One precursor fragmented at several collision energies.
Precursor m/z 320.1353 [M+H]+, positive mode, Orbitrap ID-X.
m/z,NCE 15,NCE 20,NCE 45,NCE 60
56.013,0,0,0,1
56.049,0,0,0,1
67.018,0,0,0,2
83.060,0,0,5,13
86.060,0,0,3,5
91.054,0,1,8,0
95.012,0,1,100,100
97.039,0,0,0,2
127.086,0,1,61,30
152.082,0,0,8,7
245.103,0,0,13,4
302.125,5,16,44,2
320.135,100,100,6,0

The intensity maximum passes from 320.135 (C14H18N5O4+) at low energy to 95.012 (C5H3O2+) at high energy.
Question: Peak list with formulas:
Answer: 302.125 C14H16N5O3+, 95.012 C5H3O2+
Question: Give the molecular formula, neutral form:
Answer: C14H17N5O4
Question: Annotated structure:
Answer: COc1nc(CNC(=O)c2ccoc2)nc(N2CCOCC2)n1
